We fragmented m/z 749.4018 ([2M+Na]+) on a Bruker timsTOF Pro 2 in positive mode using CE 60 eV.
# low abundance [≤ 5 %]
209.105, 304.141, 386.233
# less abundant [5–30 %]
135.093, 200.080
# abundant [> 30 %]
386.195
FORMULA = C21H25N5O
FRAGMENTS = 386.195 C21H25N5NaO+, 200.080 C9H11N3NaO+, 135.093 C8H11N2+
SMILES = c1cccc2c1cc1n2CCCN(C(=O)NC(c2nccn2C)C2CC2)C1
